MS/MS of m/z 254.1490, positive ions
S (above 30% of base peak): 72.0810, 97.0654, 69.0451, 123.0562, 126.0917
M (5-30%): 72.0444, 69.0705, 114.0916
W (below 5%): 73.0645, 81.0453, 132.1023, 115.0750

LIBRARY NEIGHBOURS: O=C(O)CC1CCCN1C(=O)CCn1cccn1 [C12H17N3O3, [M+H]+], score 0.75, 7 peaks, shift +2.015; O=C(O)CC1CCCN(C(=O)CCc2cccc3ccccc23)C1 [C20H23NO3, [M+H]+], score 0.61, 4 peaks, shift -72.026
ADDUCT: [M+H]+
FORMULA: C12H19N3O3
PRECURSOR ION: C12H20N3O3+
GROUPS: carboxylic acid; amide; pyrazole
SMILES: CCCC(CC(=O)O)NC(=O)CCn1cccn1
INSTRUMENT: Bruker timsTOF Pro 2
COLLISION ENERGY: 40 eV
CCS: 159.4
